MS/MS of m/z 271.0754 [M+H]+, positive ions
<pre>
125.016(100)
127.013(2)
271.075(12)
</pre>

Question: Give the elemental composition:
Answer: C14H11ClN4
Question: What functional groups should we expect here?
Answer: benzene ring, imidazole, aryl chloride
Question: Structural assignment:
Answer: Clc1ccc(Cn2ccnc2-c2cnccn2)cc1
Question: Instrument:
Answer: Bruker timsTOF Pro 2
Question: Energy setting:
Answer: 20 eV
Question: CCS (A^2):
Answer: 159.7
